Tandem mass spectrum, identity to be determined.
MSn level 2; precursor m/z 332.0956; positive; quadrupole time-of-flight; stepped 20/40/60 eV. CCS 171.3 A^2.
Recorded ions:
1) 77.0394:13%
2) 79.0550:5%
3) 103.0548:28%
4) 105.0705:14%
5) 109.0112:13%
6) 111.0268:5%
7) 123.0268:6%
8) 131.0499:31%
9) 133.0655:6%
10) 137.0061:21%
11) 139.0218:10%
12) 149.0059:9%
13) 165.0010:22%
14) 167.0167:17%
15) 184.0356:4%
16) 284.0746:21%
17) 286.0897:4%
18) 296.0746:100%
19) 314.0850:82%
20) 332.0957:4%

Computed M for [M+H]+: 332.0956 - 1.0073 = 331.0883
67 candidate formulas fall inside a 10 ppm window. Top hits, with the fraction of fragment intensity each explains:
C10H17N7O2S2 -0.6 ppm, 98%
C16H15FN3O2P -0.8 ppm, 83%
C17H17NO4S +1.5 ppm, 100%
C12H18ClN5O2S +4.1 ppm, 99%
C11H18N5O3PS +4.6 ppm, 100%
C17H17NO4S or C11H18N5O3PS? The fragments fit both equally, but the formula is C17H17NO4S (+1.5 ppm, RDBE 10).
Observed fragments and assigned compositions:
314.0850 C17H16NO3S+, loss of water (H2O)
296.0746 C17H14NO2S+, loss of two waters (H4O2)
284.0746 C16H14NO2S+, loss of CH4O2
165.0010 C8H5O2S+, loss of C9H13NO2
137.0061 C7H5OS+, loss of C10H13NO3
131.0499 C9H7O+, loss of C8H11NO3S
103.0548 C8H7+, loss of C9H11NO4S
Each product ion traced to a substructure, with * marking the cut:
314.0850 *C(=O)c1cccc(CCNC(=O)c2cc3c(s2)CCOC3)c1
284.0746 *c1cccc(CCNC(=O)c2cc3c(s2)CCOC3)c1
165.0010 *C(=O)c1cc2c(s1)CCOC2
137.0061 *c1cc2c(s1)CCOC2
Confirmed: O=C(O)c1cccc(CCNC(=O)c2cc3c(s2)CCOC3)c1 (C17H17NO4S).
